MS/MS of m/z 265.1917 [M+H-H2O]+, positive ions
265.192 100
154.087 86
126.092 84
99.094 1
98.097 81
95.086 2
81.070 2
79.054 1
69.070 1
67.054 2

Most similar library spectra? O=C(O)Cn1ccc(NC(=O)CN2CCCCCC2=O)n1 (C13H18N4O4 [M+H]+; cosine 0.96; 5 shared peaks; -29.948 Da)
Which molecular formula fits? C15H26N2O3
Interpreted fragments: 154.087 C8H12NO2+, 126.092 C7H12NO+, 98.097 C6H12N+
Please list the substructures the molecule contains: amide; lactam; alcohol
Give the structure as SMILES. O=C(CN1CCCCCC1=O)NCC1CCCCC1O
What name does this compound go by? N-[(2-hydroxycyclohexyl)methyl]-2-(2-oxoazepan-1-yl)acetamide
MS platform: Bruker timsTOF Pro 2
CE: 20/40/60 eV combined
Collision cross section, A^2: 163.1
